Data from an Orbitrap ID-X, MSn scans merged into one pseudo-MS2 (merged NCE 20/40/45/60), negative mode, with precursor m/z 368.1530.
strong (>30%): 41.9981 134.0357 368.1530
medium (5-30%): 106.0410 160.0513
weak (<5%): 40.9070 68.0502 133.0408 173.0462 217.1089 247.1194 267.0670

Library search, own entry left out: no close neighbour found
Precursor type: [M-H]-
Possible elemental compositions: C19H20FN5O2 (+0.5 ppm), C11H21F6N5O2 (+0.9 ppm), C16H29F2NO2S2 (-1.4 ppm), C19H28FNOS2 (+1.7 ppm), C15H29Cl2N3O3 (+4.5 ppm); 30 CHNOPSFCl formulas within 5 ppm
Molecular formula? C19H20FN5O2
Key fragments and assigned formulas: 173.0462 C8H5N4O-, 160.0513 C8H6N3O-
Groups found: tertiary amine; benzene ring; pyridine; morpholine; aryl fluoride
What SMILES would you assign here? Fc1ccc(-c2noc(-c3ccc(NCCN4CCOCC4)nc3)n2)cc1
Identity: 5-[3-(4-FLUOROPHENYL)-1,2,4-OXADIAZOL-5-YL]-N-[2-(MORPHOLIN-4-YL)ETHYL]PYRIDIN-2-AMINE
